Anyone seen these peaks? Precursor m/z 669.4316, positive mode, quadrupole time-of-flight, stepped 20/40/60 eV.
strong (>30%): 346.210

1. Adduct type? [2M+Na]+
2. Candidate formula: C17H29N3O3
3. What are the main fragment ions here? 346.210 C17H29N3NaO3+
